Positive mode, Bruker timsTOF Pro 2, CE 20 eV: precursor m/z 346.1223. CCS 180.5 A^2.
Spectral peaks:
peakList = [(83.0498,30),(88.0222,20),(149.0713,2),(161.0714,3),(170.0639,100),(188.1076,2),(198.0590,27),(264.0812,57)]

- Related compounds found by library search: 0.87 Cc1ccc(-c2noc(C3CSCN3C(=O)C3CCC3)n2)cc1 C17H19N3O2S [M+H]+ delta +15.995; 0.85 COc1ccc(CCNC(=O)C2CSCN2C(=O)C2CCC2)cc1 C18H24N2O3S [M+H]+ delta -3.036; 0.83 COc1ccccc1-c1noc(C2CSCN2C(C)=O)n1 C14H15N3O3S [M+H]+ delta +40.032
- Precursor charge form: [M+H]+
- Provide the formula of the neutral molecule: C17H19N3O3S
- Give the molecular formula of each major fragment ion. 264.0812 C12H14N3O2S+; 170.0639 C8H12NOS+; 88.0222 C3H6NS+; 83.0498 C5H7O+
- Output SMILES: c1cc(OC)ccc1-c1noc(C2CSCN2C(=O)C2CCC2)n1
